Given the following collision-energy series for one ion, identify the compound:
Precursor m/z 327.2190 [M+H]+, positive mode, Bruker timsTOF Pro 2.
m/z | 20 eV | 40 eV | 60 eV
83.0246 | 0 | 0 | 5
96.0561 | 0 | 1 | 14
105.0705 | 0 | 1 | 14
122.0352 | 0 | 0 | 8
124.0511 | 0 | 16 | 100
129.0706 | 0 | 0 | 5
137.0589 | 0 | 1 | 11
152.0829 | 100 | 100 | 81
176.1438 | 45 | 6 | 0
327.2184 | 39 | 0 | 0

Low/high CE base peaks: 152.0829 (C7H10N3O+) / 124.0511 (C5H6N3O+).
Which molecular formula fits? C19H26N4O. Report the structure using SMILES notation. CCc1cc(NC(=O)N2CCC(c3ccccc3C)CC2)n(C)n1.
